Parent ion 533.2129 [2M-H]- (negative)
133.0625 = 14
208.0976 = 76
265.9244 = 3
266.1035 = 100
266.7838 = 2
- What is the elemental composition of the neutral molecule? C13H17NO5
- Functional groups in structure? carboxylic acid, amide, methoxy, benzene ring
- Compound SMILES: COC(C)C(=O)Nc1ccc(OCC(=O)O)cc1C
- Instrument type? Bruker timsTOF Pro 2
- Which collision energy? stepped 20/40/60 eV
- CCS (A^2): 210.6
